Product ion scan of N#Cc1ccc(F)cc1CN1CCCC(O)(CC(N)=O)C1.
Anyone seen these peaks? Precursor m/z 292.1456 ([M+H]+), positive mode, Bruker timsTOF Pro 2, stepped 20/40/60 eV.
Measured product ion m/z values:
# intense
134.041 [C8H5FN+] 229.114 [C14H14FN2+] 274.136 [C15H17FN3O+]
# moderate
96.081 [C6H10N+] 107.029 [C7H4F+] 163.067 [C9H8FN2+] 292.146 [C15H19FN3O2+]
CCS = 163.0
